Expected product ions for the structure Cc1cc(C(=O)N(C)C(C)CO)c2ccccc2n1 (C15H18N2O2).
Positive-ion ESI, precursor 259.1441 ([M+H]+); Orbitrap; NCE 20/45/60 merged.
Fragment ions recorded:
259.1439 999 C15H19N2O2+
201.1021 347 C12H13N2O+
173.1073 71 C11H13N2+
172.0757 23 C11H10NO+
160.0756 140
144.0806 369 C10H10N+
143.0728 231 C10H9N+
